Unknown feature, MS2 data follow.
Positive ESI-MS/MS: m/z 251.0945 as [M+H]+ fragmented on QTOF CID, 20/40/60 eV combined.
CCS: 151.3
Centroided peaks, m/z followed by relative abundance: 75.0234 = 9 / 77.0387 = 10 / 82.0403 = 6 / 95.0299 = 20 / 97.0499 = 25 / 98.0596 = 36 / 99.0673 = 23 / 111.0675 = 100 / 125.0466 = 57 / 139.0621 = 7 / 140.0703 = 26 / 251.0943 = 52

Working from [M+H]+: M = 251.0945 - 1.0073 = 250.0872 Da.
Candidates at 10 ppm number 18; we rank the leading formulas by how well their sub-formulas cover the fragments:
C11H11FN4O2 +2.5 ppm, 100%
C8H12F2N4O3 -2.1 ppm, 97%
C6H12ClFN8 +5.9 ppm, 97%
C14H10N4O +7.0 ppm, 94%
Formula C11H11FN4O2 matches the most product ion signal (+2.5 ppm, 8 rings plus double bonds).
Which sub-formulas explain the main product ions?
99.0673 C3H7N4+, loss of C8H5FO2
97.0499 C3H5N4+, loss of C8H7FO2
95.0299 C6H4F+, loss of C5H8N4O2
82.0403 C3H4N3+, loss of C8H8FNO2
77.0387 C6H5+, loss of C5H7FN4O2; phenyl
75.0234 C6H3+, loss of C5H9FN4O2
What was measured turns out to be Cn1cnnc1NC(=O)COc1ccccc1F, i.e. C11H11FN4O2.
